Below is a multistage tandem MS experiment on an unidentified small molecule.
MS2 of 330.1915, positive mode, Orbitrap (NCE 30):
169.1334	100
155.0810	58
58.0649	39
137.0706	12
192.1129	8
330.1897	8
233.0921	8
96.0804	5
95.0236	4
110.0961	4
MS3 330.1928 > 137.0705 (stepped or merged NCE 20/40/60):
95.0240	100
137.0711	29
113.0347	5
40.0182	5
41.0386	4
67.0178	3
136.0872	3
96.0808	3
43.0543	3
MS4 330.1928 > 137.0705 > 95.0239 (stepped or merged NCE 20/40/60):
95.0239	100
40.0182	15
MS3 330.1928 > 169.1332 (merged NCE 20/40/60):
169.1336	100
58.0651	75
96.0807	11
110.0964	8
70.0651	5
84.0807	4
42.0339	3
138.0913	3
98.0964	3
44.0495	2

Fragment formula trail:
C17H24N5O2+ -(C10H15N3O)-> C7H9N2O+ -(C3H6)-> C4H3N2O+
C17H24N5O2+ -(C8H7N3O)-> C9H17N2O+
Question: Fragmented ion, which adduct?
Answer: [M+H]+
Question: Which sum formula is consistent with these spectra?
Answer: C17H23N5O2
Question: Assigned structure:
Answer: CC(=O)NCC1CCCN(Cc2noc(-c3cncc(C)c3)n2)C1
